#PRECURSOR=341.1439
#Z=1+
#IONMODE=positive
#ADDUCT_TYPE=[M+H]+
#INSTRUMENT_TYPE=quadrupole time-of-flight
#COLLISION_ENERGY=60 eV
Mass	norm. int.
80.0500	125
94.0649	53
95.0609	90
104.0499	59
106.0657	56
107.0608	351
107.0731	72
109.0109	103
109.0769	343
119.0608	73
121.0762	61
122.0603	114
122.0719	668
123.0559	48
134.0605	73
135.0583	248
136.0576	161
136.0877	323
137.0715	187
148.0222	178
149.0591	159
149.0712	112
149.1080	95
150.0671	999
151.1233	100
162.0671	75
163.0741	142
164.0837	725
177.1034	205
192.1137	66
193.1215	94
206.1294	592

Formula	C18H20N4OS
Smiles	C(CC)n1nc2c(cc1=O)CN(Cc1nc3ccccc3s1)CC2
